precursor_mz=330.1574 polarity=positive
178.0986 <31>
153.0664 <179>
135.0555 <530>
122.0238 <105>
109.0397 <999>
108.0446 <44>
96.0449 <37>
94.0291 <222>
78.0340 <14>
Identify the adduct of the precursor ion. [M+H]+
Formula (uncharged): C16H19N5O3
Give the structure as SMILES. N(C)C(=O)c1cc(OC2CCN(C(=O)c3ccnn3C)C2)ccn1
Instrument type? Bruker timsTOF Pro 2
Energy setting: 40 eV
